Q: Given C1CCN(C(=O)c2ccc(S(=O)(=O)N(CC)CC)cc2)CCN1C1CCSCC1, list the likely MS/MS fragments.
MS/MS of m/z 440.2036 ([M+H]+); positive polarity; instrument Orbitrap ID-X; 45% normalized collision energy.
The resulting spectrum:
240.0686, 100 C11H14NO3S+
101.0417, 81 C5H9S+
297.1265, 71 C14H21N2O3S+
58.9948, 23 C2H3S+
67.0540, 20 C5H7+
156.0838, 16 C8H14NS+
176.1069, 12 C11H14NO+
105.0332, 11 C7H5O+
